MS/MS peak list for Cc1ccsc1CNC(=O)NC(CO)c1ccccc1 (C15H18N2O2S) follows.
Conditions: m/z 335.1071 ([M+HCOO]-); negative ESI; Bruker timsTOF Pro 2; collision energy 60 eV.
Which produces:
97.0115 , 999 C5H5S- / 77.0389 , 125 C6H5- /
102.0346 , 77 C7H4N- / 150.9958 , 68 C6H3N2OS- /
72.0039 , 52 / 170.0273 , 46
